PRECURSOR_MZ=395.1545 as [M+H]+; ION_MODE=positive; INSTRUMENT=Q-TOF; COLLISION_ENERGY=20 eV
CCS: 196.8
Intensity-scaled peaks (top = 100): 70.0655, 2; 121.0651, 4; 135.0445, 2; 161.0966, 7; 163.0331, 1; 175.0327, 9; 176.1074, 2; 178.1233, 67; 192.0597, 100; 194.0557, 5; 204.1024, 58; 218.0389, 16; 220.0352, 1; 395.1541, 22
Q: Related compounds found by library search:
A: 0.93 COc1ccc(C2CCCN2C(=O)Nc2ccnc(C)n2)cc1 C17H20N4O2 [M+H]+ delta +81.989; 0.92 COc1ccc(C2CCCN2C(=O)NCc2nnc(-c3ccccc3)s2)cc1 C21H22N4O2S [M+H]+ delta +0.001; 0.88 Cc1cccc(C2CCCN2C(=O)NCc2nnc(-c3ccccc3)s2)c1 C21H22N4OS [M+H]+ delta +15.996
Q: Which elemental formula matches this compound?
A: C21H22N4O2S
Q: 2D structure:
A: COc1ccccc1C1CCCN1C(=O)NCc1nnc(-c2ccccc2)s1
